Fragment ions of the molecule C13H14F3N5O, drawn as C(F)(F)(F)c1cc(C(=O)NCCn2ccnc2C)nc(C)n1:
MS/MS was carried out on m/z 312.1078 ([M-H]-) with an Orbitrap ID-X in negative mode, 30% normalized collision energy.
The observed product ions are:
m/z,Abund,assignment
41.9980,5,CNO-
81.0452,100,C4H5N2-
99.9998,4,
120.0059,9,
134.0215,3,
161.0323,59,C6H4F3N2-
179.0428,9,
230.0536,10,
312.1067,20,C13H13F3N5O-
